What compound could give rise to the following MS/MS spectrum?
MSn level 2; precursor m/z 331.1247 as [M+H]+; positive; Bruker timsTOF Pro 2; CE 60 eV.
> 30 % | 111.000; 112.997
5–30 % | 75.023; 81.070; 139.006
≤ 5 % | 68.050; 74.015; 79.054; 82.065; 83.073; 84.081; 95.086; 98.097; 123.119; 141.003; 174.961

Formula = C15H23ClN2O2S
Smiles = CC1(C)CC(NS(=O)(=O)c2ccc(Cl)cc2)CC(C)(C)N1
Name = 4-chloro-N-(2,2,6,6-tetramethylpiperidin-4-yl)benzene-1-sulfonamide
